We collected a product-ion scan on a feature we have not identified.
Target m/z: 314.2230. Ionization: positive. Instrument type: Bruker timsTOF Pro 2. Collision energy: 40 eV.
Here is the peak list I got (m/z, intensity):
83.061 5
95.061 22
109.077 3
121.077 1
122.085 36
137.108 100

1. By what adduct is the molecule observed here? [M+H]+
2. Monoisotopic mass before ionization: 313.2154
3. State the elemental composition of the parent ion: C19H28N3O+
4. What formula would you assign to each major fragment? 137.108 C8H13N2+, 122.085 C7H10N2+, 95.061 C5H7N2+, 83.061 C4H7N2+
5. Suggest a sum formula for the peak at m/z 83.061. C4H7N2+
6. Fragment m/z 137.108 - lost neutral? C11H15NO
7. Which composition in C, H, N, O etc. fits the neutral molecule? C19H27N3O
8. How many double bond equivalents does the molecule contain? 8
9. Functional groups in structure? secondary amine, benzene ring, pyrazole
10. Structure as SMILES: CC(C)(C)c1n[nH]cc1CNCC1CCOC1c1ccccc1
